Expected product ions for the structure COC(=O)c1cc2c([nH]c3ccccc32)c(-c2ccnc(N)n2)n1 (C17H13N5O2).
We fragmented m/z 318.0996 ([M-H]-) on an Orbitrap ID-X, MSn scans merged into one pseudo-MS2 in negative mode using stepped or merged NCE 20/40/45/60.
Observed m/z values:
250.0610 100
318.0982 95
67.0296 84
191.0480 54
291.0874 44
190.0403 36
164.0374 16
90.0095 14
